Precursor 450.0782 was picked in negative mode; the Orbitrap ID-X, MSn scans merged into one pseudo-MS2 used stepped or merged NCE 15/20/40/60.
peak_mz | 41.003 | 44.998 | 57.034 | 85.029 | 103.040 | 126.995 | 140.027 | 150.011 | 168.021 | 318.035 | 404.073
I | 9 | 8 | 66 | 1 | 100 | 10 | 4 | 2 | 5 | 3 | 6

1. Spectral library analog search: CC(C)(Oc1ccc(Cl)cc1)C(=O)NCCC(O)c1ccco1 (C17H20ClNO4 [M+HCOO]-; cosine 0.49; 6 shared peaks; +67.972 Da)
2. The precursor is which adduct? [M+HCOO]-
3. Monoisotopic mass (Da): 405.0802
4. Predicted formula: C20H20ClNO4S
5. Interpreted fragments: 404.073 C20H19ClNO4S-; 168.021 C8H7ClNO-; 126.995 C6H4ClO-; 57.034 C3H5O-; 41.003 C2HO-
6. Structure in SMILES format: CC(C)(Oc1ccc(Cl)cc1)C(=O)NCC(O)c1ccc(-c2ccsc2)o1
